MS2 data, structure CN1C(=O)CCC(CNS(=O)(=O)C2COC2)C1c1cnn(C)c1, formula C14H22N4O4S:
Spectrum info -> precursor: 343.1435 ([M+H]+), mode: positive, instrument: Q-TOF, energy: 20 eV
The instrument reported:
124.076:3[C7H10NO+] 133.076:20[C8H9N2+] 149.108:3[C9H13N2+] 175.087:9[C10H11N2O+] 194.129:15[C10H16N3O+] 206.129:100[C11H16N3O+] 343.144:34[C14H23N4O4S+]
CCS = 179.3
